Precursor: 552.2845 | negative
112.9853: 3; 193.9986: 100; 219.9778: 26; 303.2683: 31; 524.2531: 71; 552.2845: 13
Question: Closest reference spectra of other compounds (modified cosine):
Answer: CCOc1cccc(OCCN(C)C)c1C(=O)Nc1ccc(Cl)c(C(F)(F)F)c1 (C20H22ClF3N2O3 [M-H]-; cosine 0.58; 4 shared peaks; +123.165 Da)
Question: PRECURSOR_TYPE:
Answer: [M-H]-
Question: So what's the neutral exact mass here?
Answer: 553.2934
Question: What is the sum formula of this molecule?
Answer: C31H43ClF3NO2
Question: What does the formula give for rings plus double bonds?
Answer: 9
Question: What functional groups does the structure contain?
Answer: amide; benzene ring; trifluoromethyl; aryl chloride; long alkyl chain
Question: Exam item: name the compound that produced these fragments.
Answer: CTPB
Question: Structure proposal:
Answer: C(CCCCCCCCCCCCC)Cc1cccc(OCC)c1C(=O)Nc1ccc(Cl)c(C(F)(F)F)c1
Question: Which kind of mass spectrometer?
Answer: Orbitrap ID-X
Question: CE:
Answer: NCE 45%
